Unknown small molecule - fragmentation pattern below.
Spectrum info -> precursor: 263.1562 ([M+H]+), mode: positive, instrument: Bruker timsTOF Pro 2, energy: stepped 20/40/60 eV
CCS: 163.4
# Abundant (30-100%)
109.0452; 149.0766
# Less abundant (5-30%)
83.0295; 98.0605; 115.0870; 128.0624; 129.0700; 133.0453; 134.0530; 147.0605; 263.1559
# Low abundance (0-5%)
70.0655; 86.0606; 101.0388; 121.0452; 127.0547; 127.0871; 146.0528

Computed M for [M+H]+: 263.1562 - 1.0073 = 262.1489
11 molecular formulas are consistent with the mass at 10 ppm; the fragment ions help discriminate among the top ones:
C12H20F2N2O2 -1.4 ppm, 12%
C15H19FN2O +3.0 ppm, 100%
C8H16F2N8 +8.9 ppm, 90%
On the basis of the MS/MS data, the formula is C15H19FN2O (+3.0 ppm; 7 rings and double bonds).
Which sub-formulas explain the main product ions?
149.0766 C10H10F+, loss of C5H10N2O
134.0530 C9H7F+, loss of C6H13N2O
133.0453 C9H6F+, loss of C6H14N2O
129.0700 C10H9+, loss of C5H11FN2O
115.0870 C5H11N2O+, loss of C10H9F
109.0452 C7H6F+, loss of C8H14N2O; fluorobenzyl
98.0605 C5H8NO+, loss of C10H12FN
Each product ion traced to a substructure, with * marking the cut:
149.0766 *CC1CC1c1ccc(F)cc1
134.0530 *C1CC1c1ccc(F)cc1
133.0453 *C1CC1c1ccc(F)cc1
129.0700 *CC1CC1c1ccc(*)cc1
Hence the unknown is NC(=O)C1CCN(CC2CC2c2ccc(F)cc2)C1, corresponding to C15H19FN2O.
